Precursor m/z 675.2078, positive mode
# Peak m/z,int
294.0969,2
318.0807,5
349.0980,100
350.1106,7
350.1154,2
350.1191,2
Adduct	[2M+Na]+
Formula	C18H18N2O2S
Precursor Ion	C36H36N4NaO4S2+
Instrument	Bruker timsTOF Pro 2
Collision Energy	40 eV
Ccs	262.8
